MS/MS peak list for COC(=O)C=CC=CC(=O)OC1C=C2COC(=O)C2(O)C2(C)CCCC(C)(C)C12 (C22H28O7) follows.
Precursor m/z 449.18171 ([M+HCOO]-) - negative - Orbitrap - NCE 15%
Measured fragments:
- 44.99783/100
- 155.03502/67
- 185.04542/5
- 185.08179/8
- 449.17889/4
